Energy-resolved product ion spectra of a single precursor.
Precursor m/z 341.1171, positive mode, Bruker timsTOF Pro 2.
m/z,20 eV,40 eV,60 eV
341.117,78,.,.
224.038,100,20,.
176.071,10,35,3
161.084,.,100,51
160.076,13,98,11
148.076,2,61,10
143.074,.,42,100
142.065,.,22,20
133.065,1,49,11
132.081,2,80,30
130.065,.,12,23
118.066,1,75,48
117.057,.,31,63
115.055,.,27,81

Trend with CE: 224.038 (C10H10NO3S+) dominant early, 143.074 (C10H9N+) dominant late.
In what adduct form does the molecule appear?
[M+H]+
MS2 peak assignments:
224.038 C10H10NO3S+, 161.084 C10H11NO+, 160.076 C10H10NO+, 148.076 C9H10NO+, 143.074 C10H9N+, 142.065 C10H8N+, 132.081 C9H10N+, 130.065 C9H8N+
Write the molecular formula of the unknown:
C15H20N2O5S
Propose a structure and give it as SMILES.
CCCN(CC(=O)O)S(=O)(=O)c1ccc2c(c1)CCCC(=O)N2
